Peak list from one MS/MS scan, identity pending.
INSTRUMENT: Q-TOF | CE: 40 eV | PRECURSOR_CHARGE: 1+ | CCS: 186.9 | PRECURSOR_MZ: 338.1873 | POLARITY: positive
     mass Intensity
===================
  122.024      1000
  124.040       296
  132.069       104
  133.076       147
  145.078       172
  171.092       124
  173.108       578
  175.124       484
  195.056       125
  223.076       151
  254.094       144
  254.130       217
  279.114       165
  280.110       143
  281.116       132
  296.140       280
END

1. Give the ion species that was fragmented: [M+H]+
2. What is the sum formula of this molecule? C20H23N3O2
3. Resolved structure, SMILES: CC(C)Oc1ccc(C(=O)N2CCN(C3CC3)c3ccccc32)cn1
